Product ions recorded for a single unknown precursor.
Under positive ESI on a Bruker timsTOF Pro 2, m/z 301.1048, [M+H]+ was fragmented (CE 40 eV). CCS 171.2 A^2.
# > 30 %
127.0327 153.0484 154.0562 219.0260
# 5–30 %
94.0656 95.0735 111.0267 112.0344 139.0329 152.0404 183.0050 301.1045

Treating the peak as [M+H]+ leaves a neutral of 301.1048 - 1.0073 = 300.0975 Da.
The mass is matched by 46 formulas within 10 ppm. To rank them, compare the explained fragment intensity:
C13H20N2O2S2 +3.0 ppm, 100%
C11H14F2N6S +2.2 ppm, 98%
C10H16ClF3N4O +3.5 ppm, 76%
C8H15F3N6OS -1.6 ppm, 72%
C12H22ClFO3S +4.3 ppm, 69%
Equally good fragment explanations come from C13H20N2O2S2 and C11H14F2N6S. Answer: C13H20N2O2S2, with +3.0 ppm error and RDBE 5.
Fragment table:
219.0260 C7H11N2O2S2+, loss of C6H10
154.0562 C7H10N2S+, loss of C6H11O2S
153.0484 C7H9N2S+, loss of C6H12O2S
152.0404 C7H8N2S+, loss of C6H13O2S
127.0327 C5H7N2S+, loss of C8H14O2S
Fragment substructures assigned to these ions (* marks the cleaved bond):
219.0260 *Nc1nc(C2CCS(=O)(=O)C2)cs1
Solution: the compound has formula C13H20N2O2S2 and SMILES O=S1(=O)CCC(c2csc(NC3CCCCC3)n2)C1.
